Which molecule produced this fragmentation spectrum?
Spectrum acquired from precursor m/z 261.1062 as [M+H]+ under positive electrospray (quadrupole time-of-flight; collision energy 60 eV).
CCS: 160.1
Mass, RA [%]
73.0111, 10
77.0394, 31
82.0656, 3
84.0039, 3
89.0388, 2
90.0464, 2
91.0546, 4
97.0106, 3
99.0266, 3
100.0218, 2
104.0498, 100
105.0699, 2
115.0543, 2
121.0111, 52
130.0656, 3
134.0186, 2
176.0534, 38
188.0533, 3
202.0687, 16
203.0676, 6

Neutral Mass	260.0983
Diagnostic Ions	77.0394 = phenyl
Formula	C14H16N2OS
Rdbe	8
Smiles	CC(=O)NC(C)c1sc(-c2ccccc2)nc1C
